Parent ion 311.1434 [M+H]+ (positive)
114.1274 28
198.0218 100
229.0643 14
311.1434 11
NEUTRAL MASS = 310.1351
CANDIDATE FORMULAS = C12H23FN2O4S (-0.4 ppm), C20H19FO2 (-2.5 ppm), C15H22N2O3S (+3.3 ppm), C12H21ClF2N4O (-3.5 ppm), C7H18F4N6O3 (-4.9 ppm); 19 CHNOPSFCl formulas within 5 ppm
FORMULA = C15H22N2O3S
SMILES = CC(C(=O)N(C)C1CCCCC1)S(=O)(=O)c1ccccn1
INSTRUMENT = Orbitrap ID-X
COLLISION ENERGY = NCE 20
